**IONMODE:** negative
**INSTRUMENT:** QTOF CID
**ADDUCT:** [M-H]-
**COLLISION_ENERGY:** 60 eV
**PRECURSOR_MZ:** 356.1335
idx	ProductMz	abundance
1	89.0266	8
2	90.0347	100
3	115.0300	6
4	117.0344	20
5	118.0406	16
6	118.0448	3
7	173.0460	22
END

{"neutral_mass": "357.1401", "formula": "C18H17F2N5O", "fragments": "173.0460 C8H5N4O-, 118.0406 C6H4N3-, 90.0347 C6H4N-", "smiles": "O=C(NCC1CCN(c2ccc(F)c(F)c2)C1)c1ccc2[nH]nnc2c1"}
